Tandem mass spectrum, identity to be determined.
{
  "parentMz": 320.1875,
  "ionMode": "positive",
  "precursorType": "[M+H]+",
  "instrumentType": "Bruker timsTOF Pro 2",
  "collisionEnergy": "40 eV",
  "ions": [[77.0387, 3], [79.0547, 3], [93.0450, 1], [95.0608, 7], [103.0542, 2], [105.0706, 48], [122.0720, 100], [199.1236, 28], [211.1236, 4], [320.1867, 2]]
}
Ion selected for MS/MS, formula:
C19H22N5+
Assign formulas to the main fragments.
211.1236 C14H15N2+, 199.1236 C13H15N2+, 122.0720 C6H8N3+, 105.0706 C8H9+, 95.0608 C5H7N2+, 79.0547 C6H7+
m/z 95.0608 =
C5H7N2+
To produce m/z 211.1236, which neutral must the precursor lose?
C5H7N3
Is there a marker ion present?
77.0387 = phenyl
Empirical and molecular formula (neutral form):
C19H21N5
Total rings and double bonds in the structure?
12
In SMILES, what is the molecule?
Cc1cc(N2CCc3c(ncn3CCc3ccccc3)C2)ncn1
